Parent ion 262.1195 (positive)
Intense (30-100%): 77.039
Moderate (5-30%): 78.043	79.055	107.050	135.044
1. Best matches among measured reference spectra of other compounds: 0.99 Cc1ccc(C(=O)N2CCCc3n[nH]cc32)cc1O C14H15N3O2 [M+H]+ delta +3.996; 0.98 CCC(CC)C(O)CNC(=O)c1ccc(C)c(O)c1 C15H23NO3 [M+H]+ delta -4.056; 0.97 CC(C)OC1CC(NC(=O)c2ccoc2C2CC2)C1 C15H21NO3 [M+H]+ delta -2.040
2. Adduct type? [M+H]+
3. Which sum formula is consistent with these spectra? C13H15N3O3
4. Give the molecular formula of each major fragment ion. 107.050 C7H7O+, 79.055 C6H7+, 77.039 C6H5+
5. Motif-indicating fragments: 77.039 = phenyl
6. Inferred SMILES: Cc1ccc(O)c(C(=O)N(C)Cc2noc(C)n2)c1
7. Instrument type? Bruker timsTOF Pro 2
8. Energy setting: 60 eV
